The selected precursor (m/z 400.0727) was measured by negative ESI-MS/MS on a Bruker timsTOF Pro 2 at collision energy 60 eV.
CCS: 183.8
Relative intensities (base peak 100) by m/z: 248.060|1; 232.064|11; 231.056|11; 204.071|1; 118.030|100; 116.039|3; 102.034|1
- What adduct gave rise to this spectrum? [M+HCOO]-
- For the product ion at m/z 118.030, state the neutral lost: C10H10N4O4S
- Top-ranked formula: C16H13N5O3S
- Report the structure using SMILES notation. CS(=O)(=O)c1ccc(-n2nnnc2COc2cccc(C#N)c2)cc1
- What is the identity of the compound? 3-{[1-(4-methanesulfonylphenyl)-1H-1,2,3,4-tetrazol-5-yl]methoxy}benzonitrile
